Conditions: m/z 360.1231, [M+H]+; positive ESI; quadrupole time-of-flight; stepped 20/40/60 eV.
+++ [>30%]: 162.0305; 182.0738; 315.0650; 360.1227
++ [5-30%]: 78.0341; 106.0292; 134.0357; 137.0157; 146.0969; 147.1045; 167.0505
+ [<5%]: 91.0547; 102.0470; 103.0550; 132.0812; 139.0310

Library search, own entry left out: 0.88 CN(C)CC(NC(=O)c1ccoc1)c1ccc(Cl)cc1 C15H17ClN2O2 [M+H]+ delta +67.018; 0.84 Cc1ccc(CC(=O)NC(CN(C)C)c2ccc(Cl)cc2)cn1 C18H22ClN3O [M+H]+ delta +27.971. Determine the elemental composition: C17H18ClN5O2. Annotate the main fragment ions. 315.0650 C15H12ClN4O2+, 182.0738 C10H13ClN+, 162.0305 C7H4N3O2+, 147.1045 C10H13N+, 134.0357 C6H4N3O+. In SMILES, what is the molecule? CN(C)CC(NC(=O)c1ccc2n[nH]c(=O)n2c1)c1ccc(Cl)cc1.
